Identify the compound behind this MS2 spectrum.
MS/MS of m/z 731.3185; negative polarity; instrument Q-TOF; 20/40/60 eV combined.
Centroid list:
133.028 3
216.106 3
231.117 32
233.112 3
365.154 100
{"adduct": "[2M-H]-", "neutral_mass": "366.1613", "precursor_ion": "C36H51N4O8S2-", "formula": "C18H26N2O4S", "rdbe": "7", "smiles": "O=C(Cc1ccc(O)cc1)N1CCCC(S(=O)(=O)NC2CCCC2)C1", "name": "N-cyclopentyl-1-[2-(4-hydroxyphenyl)acetyl]piperidine-3-sulfonamide"}
